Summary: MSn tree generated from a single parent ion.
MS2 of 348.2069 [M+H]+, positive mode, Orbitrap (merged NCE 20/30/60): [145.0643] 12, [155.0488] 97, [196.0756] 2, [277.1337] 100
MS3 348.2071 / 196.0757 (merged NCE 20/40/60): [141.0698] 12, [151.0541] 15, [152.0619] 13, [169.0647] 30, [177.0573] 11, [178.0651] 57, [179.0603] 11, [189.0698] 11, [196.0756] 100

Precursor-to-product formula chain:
C22H26N3O+, minus C9H16N2 gives C13H10NO+
Q: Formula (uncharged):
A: C22H25N3O
Q: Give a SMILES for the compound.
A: Cn1cccc1C(CNC(=O)c1ccc2ccccc2c1)N1CCCC1
